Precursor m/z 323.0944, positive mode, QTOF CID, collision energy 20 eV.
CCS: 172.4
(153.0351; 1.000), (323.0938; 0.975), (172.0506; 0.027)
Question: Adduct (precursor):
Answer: [M+H]+
Question: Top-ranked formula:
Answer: C17H11FN4O2
Question: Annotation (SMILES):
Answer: COc1ccc(-c2nc(-c3ccc4nccnc4c3)no2)c(F)c1
Question: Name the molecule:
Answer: 6-[5-(2-fluoro-4-methoxyphenyl)-1,2,4-oxadiazol-3-yl]quinoxaline
